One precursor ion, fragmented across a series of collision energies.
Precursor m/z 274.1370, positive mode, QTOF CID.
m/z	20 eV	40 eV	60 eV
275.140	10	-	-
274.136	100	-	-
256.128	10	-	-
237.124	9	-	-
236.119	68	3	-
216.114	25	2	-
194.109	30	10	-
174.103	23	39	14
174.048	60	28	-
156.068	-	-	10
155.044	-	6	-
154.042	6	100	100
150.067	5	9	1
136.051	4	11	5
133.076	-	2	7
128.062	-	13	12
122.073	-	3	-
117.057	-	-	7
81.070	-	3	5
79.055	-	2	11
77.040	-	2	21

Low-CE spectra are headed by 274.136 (C12H18F2N3O2+); high-CE spectra are headed by 154.042 (C6H5FN3O+).
{"adduct": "[M+H]+", "formula": "C12H17F2N3O2", "smiles": "Cc1[nH]nc(C(F)F)c1NC(=O)CC1(O)CCCC1"}
